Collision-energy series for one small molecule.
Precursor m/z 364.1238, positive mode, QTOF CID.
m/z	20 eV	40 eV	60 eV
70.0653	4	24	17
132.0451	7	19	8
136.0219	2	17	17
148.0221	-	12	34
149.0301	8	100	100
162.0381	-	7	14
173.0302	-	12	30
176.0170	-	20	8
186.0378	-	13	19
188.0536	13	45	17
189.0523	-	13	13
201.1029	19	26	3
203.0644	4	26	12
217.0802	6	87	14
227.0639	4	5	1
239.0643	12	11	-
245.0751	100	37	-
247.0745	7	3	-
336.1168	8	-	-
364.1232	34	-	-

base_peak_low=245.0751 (C13H13N2OS+); base_peak_high=149.0301 (C8H7NS+)
Adduct: [M+H]+
Determine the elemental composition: C19H17N5OS
What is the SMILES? O=C(Cn1nnc2ccccc21)N1CCCC1c1nc2ccccc2s1
